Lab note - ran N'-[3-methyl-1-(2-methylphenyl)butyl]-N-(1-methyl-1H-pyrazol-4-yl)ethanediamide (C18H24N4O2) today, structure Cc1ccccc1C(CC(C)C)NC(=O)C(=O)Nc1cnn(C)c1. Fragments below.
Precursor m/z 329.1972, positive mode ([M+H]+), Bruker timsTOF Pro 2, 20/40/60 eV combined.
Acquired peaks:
81.046 50 | 82.054 28 | 96.057 24 | 97.040 25 | 103.055 21 | 105.071 376 | 124.052 999 | 161.133 32 | 169.073 47 | 329.198 975
CCS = 198.4
